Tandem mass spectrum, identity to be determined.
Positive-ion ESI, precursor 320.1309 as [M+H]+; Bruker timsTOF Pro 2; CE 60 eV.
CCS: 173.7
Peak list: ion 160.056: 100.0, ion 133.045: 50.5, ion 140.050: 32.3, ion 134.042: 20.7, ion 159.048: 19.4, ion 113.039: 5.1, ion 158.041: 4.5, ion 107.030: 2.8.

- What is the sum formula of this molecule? C18H14FN5
- Structure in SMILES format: Fc1cc(CNc2cccc(-c3nnc[nH]3)c2)c2ncccc2c1
